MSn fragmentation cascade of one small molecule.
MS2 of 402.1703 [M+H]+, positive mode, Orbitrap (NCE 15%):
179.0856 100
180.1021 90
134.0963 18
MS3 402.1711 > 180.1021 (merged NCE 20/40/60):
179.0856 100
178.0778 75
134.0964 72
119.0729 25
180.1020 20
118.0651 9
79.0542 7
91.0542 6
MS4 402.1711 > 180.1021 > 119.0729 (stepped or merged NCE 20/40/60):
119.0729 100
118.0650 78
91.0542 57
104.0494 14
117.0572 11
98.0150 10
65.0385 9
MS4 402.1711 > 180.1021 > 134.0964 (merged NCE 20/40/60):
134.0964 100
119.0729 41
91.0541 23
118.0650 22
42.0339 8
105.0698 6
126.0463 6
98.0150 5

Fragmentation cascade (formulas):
C25H24NO4+ -(C15H10O2)-> C10H14NO2+ -(C2H5O2)-> C8H9N+
C25H24NO4+ -(C15H10O2)-> C10H14NO2+ -(CH2O2)-> C9H12N+
{"formula": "C25H23NO4", "class": "Amino acids, peptides, and analogues", "smiles": "CN(C(=O)OCC1c2ccccc2-c2ccccc21)C(Cc1ccccc1)C(=O)O"}
